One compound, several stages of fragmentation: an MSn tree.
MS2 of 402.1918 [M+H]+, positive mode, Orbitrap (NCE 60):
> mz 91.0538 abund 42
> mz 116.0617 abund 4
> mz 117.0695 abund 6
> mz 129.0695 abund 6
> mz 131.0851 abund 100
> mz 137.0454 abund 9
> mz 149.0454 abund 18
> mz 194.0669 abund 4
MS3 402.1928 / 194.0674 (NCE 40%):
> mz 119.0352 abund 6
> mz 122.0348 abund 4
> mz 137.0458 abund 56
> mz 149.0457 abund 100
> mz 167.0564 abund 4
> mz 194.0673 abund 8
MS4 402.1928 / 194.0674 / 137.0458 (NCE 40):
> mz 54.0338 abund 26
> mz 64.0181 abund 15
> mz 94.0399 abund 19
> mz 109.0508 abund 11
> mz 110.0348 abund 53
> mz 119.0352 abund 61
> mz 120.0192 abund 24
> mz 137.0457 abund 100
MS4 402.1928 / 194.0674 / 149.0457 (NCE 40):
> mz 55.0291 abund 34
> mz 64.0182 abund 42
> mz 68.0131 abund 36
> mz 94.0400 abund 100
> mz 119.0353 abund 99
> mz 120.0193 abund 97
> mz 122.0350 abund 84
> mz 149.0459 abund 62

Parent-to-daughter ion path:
C23H24N5O2+, minus C16H16 gives C7H8N5O2+, minus C2H3NO gives C5H5N4O+
C23H24N5O2+, minus C16H16 gives C7H8N5O2+, minus CH3NO gives C6H5N4O+
Formula: C23H23N5O2
Smiles: O=C(Cn1ncc2c(=O)[nH]cnc21)NC(CCCc1ccccc1)c1ccccc1
